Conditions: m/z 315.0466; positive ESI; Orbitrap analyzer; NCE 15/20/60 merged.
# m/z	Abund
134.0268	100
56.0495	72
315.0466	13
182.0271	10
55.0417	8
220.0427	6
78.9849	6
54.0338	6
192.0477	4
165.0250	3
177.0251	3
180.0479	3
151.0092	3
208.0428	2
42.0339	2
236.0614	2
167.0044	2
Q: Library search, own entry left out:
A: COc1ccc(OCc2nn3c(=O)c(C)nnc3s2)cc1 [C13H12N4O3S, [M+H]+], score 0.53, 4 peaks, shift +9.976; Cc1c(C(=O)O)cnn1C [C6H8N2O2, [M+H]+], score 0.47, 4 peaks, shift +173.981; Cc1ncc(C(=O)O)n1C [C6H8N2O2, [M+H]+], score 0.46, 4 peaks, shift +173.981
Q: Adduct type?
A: [M+H]+
Q: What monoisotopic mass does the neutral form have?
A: 314.0395
Q: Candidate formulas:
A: C12H14N2O4S2 (-0.6 ppm), C7H15ClN6O2S2 (+2.2 ppm), C13H10N6S2 (-4.8 ppm); 41 CHNOPSFCl formulas within 5 ppm
Q: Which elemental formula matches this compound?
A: C12H14N2O4S2
Q: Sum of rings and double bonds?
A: 7
Q: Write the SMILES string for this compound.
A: COc1cccc2sc(OC3CN(S(C)(=O)=O)C3)nc12
